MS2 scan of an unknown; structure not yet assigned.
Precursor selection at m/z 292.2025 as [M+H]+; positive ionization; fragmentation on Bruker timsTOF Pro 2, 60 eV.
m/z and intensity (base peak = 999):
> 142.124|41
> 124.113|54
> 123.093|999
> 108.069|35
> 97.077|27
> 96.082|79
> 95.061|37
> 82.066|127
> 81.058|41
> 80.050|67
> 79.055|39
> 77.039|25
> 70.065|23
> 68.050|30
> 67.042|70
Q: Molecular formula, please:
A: C16H25N3O2
Q: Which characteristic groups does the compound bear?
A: amide; pyrrolidine; pyrazole
Q: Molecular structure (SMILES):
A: Cc1n[nH]c(C)c1C(C)C(=O)N1CCCC1C1CCCO1
Q: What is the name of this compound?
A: 2-(3,5-dimethyl-1H-pyrazol-4-yl)-1-[2-(oxolan-2-yl)pyrrolidin-1-yl]propan-1-one
